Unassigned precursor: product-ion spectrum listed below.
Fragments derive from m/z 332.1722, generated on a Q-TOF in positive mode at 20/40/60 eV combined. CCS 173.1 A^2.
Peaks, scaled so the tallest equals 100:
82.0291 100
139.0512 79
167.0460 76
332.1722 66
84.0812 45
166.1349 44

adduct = [M+H]+
precursor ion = C16H22N5O3+
formula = C16H21N5O3
rdbe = 9
smiles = Cc1cnn(C2CCCN(C(=O)Cn3ccc(=O)n(C)c3=O)C2)c1
